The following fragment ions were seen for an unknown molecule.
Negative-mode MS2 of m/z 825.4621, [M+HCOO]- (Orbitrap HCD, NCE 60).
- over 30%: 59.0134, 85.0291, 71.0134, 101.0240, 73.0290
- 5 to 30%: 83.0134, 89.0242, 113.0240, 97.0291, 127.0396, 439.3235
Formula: C42H68O13
Smiles: C123C=CC4C5(C)CCC(OC6OC(C)C(O)C(OC7OC(CO)C(O)C(O)C7O)C6O)C(C)(CO)C5CCC4(C)C1(C)CC(O)C1(CCC(C)(C)CC12)CO3
